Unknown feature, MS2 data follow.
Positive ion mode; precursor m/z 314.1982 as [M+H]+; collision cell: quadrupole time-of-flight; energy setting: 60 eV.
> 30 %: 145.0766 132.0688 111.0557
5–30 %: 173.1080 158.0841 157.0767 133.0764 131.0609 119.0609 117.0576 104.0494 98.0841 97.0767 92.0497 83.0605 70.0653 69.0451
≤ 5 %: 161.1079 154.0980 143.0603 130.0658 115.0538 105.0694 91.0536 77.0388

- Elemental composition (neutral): C17H23N5O
- Output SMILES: CCCn1c(CN2CCN3C(=O)NCC3C2)nc2ccccc21
- Compound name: 7-[(1-propyl-1H-1,3-benzodiazol-2-yl)methyl]-octahydroimidazo[1,5-a]pyrazin-3-one
